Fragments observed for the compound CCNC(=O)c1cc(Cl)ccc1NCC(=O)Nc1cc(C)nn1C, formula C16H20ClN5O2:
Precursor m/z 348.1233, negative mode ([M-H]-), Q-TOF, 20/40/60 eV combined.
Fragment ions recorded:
MZ        rel. int. assignment
=============================
95.049    264
108.057   39        C5H6N3-
110.073   394       C5H8N3-
111.001   130       C6H4Cl-
130.030   25        C8H4NO-
138.012   60        C7H5ClN-
166.007   394       C8H5ClNO-
179.002   108       C8H4ClN2O-
197.048   39        C9H10ClN2O-
209.049   77        C10H10ClN2O-
237.044   196       C11H10ClN2O2-
277.086   78        C13H14ClN4O-
348.124   999       C16H19ClN5O2-
CCS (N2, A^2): 186.0
